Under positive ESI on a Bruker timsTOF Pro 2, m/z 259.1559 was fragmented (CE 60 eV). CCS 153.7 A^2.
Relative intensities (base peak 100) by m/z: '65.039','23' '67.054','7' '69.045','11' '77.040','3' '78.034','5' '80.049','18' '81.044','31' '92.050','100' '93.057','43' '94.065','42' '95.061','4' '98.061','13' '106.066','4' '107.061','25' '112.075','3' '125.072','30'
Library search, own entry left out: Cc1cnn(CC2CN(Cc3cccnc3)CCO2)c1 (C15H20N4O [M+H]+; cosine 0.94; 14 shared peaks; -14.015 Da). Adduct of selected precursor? [M+H]+. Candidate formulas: C14H18N4O (+2.2 ppm), C8H20F2N4O3 (-6.7 ppm), C9H18F4N4 (+7.2 ppm); 10 CHNOPSFCl formulas within 10 ppm. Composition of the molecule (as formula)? C14H18N4O. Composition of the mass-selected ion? C14H19N4O+. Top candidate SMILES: c1cncc(CN2CCOC(Cn3cccn3)C2)c1. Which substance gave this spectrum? 2-[(1H-pyrazol-1-yl)methyl]-4-[(pyridin-3-yl)methyl]morpholine.
